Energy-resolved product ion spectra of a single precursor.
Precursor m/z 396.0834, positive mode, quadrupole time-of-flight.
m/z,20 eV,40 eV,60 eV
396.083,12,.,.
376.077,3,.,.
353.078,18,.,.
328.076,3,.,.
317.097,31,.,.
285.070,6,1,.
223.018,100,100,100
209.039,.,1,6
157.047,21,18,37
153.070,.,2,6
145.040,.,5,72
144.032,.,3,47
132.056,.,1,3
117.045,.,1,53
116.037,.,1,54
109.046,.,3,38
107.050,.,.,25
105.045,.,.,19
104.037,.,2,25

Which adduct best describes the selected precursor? [M+H]+
Major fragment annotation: 317.097 C16H13F2N3O2+, 157.047 C8H7F2O+, 116.037 C7H4N2+, 107.050 C7H7O+
Molecular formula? C17H15F2N3O4S
Structure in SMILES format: O=C(NCc1cccc(OC(F)F)c1)c1nc(S(C)(=O)=O)n2ccccc12
